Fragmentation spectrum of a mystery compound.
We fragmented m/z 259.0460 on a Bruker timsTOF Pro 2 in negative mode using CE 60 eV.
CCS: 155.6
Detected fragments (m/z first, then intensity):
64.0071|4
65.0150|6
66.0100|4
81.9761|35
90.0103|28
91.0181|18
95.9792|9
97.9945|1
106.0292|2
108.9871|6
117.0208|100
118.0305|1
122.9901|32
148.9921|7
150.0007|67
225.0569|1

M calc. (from [M-H]-): 259.0460 + 1.0073 = 260.0533 Da
Accurate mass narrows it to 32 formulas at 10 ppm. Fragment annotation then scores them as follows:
C12H9FN4S +0.3 ppm, 100%
C9H10F2N4OS -4.1 ppm, 100%
C7H12N6OS2 +7.2 ppm, 100%
Candidates C12H9FN4S and C7H12N6OS2 share identical fragment coverage; final call C12H9FN4S (+0.3 ppm, RDBE 10).
Explained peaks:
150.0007 C5H2N4S-, loss of C7H6F
148.9921 C5HN4S-, loss of C7H7F
117.0208 C5HN4-, loss of C7H7FS
Each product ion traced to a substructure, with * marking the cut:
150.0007 *Sc1ncnc2[nH]cnc12
148.9921 *Sc1ncnc2[nH]cnc12
117.0208 *c1ncnc2[nH]cnc12
Structure: Fc1cccc(CSc2ncnc3[nH]cnc23)c1 (C12H9FN4S).
